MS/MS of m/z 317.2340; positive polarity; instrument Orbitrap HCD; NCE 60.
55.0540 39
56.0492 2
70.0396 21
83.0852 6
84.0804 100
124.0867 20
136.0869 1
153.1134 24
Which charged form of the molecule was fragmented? [M+H]+
Formula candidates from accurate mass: C18H28N4O (+1.3 ppm), C8H26F2N10O (+2.6 ppm), C18H36S2 (+2.8 ppm), C17H33ClN2O (-4.5 ppm); 6 CHNOPSFCl formulas within 5 ppm
Top-ranked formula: C18H28N4O
Which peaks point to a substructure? 84.0804 = tetrahydropyridinium (piperidine type)
Canonical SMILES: O=C(CC1CCCC1)N1CCCCC1c1nncn1CC1CC1
Give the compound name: 2-CYCLOPENTYL-1-{2-[4-(CYCLOPROPYLMETHYL)-4H-1,2,4-TRIAZOL-3-YL]PIPERIDIN-1-YL}ETHAN-1-ONE
